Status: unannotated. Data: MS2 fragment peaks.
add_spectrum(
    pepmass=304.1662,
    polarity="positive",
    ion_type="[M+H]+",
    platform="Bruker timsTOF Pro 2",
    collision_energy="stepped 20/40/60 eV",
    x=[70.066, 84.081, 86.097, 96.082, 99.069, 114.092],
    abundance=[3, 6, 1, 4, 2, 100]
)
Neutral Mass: 303.1583
Precursor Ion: C16H22N3O3+
Fragments: 114.092 C6H12NO+, 96.082 C6H10N+, 84.081 C5H10N+
Formula: C16H21N3O3
Rdbe: 8
Groups: methoxy; tertiary amine; benzene ring; morpholine
Smiles: COc1cc(-c2noc(CN3CCOC(C)C3)n2)ccc1C
